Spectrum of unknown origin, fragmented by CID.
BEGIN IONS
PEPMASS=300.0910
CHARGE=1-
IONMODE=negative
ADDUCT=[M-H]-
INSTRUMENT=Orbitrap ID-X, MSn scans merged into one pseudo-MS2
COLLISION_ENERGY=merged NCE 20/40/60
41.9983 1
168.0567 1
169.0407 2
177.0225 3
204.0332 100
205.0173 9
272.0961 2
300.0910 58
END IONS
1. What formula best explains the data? C16H16ClN3O
2. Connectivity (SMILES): O=C(Nc1cnc(-c2cccc(Cl)c2)nc1)C1CCCC1
